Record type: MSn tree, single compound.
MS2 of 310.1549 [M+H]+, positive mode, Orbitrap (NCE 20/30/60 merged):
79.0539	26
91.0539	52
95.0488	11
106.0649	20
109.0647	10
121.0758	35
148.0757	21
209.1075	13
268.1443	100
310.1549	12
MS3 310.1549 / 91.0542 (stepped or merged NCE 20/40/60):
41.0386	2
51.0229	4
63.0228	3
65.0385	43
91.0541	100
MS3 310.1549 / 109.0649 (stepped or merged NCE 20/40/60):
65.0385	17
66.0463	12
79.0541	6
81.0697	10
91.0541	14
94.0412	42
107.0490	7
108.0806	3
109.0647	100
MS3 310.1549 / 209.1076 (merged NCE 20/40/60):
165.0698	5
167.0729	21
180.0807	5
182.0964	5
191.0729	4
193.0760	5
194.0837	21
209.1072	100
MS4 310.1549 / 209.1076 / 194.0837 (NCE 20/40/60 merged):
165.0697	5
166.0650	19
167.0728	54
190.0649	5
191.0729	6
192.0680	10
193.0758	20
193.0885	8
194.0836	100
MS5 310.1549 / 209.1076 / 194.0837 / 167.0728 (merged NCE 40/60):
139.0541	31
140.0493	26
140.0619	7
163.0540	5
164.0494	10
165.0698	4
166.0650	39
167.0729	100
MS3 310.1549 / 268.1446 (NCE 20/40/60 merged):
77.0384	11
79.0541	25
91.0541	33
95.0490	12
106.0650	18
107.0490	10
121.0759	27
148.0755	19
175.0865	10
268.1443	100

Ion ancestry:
C18H20N3O2+, minus C11H13N3O2 gives C7H7+
C18H20N3O2+, minus C4H7NO2 gives C14H13N2+, minus CH3 gives C13H10N2+, minus CHN gives C12H9N+
C18H20N3O2+, minus C2H2O gives C16H18N3O+
formula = C18H19N3O2
class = Organoheterocyclic compounds > Azobenzenes
smiles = CC(=O)N(C(C)=O)c1ccc(N=Nc2ccccc2C)cc1C
name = Diacetazotol
